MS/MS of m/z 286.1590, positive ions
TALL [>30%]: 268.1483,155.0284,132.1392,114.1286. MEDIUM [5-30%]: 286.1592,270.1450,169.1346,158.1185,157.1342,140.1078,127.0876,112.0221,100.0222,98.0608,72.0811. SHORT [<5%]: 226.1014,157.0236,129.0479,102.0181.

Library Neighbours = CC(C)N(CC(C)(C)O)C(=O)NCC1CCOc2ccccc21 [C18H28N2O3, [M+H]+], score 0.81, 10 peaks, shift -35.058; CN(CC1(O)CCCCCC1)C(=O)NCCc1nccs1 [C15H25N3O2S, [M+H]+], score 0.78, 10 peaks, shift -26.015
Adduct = [M+H]+
Neutral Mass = 285.1511
Candidate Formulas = C13H23N3O2S (+2.2 ppm), C12H25ClFNO3 (+3.6 ppm), C10H21F2N3O4 (+6.0 ppm), C9H23N3O7 (-6.6 ppm), C15H24ClNO2 (+7.6 ppm); 16 CHNOPSFCl formulas within 10 ppm
Formula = C13H23N3O2S
Precursor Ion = C13H24N3O2S+
Groups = alcohol; urea; thiazole
Name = 3-(2-hydroxy-2-methylpropyl)-1-[(2-methyl-1,3-thiazol-5-yl)methyl]-3-(propan-2-yl)urea
Smiles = Cc1ncc(CNC(=O)N(CC(C)(C)O)C(C)C)s1
Instrument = Bruker timsTOF Pro 2
Collision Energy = 20 eV
Ccs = 171.4
